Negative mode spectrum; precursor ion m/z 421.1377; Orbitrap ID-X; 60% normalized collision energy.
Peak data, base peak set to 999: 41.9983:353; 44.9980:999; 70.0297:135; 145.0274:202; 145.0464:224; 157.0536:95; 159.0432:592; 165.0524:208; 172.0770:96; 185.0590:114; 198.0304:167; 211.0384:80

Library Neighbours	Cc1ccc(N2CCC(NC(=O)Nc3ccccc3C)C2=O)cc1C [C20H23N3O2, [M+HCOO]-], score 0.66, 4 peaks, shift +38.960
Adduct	[M+HCOO]-
Formula	C20H19F3N2O2
Precursor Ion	C21H20F3N2O4-
Groups	amide; benzene ring; trifluoromethyl
Smiles	CNC(=O)C(NC(=O)C1CC1c1ccc(C(F)(F)F)cc1)c1ccccc1
